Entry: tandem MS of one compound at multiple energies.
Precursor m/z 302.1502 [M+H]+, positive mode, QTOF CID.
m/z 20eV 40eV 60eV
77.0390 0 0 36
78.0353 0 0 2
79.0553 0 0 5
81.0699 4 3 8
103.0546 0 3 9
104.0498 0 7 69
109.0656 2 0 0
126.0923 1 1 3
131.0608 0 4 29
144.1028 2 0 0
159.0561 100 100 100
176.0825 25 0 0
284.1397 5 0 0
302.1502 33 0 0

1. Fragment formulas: 176.0825 C9H10N3O+; 159.0561 C9H7N2O+; 131.0608 C8H7N2+; 104.0498 C7H6N+; 77.0390 C6H5+
2. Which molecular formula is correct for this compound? C16H19N3O3
3. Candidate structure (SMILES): Cc1ccc2[nH]nc(C(=O)NC3CCC(C(=O)O)CC3)c2c1
